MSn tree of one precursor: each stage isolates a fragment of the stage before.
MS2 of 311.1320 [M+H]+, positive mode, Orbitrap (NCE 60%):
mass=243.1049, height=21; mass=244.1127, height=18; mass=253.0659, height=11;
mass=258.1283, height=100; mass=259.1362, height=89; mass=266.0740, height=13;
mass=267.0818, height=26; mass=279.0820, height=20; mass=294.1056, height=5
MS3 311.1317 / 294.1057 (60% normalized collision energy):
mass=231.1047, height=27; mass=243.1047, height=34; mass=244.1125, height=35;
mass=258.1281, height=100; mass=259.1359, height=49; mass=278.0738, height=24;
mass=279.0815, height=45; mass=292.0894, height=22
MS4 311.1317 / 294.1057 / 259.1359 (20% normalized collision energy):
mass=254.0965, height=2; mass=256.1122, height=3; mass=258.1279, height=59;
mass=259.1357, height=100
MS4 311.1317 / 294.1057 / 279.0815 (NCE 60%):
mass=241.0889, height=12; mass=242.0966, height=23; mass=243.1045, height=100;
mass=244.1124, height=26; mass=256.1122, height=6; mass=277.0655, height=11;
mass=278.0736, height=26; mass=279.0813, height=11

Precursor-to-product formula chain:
C19H20ClN2+, minus H3N gives C19H17ClN+, minus Cl gives C19H17N+
C19H20ClN2+, minus H3N gives C19H17ClN+, minus CH3 gives C18H14ClN+
Molecular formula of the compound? C19H19ClN2. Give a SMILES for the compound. Clc1ccc2c(c1)CCc1cccnc1C2=C1CCNCC1. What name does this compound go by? Desloratadine.
